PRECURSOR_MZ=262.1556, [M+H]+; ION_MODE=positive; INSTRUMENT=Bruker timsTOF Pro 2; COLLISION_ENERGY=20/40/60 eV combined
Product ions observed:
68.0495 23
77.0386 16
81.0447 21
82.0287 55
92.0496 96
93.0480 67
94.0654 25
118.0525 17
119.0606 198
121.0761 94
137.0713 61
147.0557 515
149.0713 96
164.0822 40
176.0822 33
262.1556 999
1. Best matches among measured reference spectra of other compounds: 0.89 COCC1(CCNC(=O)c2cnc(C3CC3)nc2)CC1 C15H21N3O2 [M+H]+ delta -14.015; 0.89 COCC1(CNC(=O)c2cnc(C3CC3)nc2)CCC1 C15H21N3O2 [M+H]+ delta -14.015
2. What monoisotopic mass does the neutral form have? 261.1477
3. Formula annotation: C14H19N3O2
4. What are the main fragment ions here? 149.0713 C8H9N2O+, 147.0557 C8H7N2O+, 121.0761 C7H9N2+, 119.0606 C7H7N2+, 92.0496 C6H6N+
5. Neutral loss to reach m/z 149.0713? C6H11NO
6. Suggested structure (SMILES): O=C(NCC1CCCOC1)c1cnc(C2CC2)nc1
7. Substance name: 2-cyclopropyl-N-[(oxan-3-yl)methyl]pyrimidine-5-carboxamide
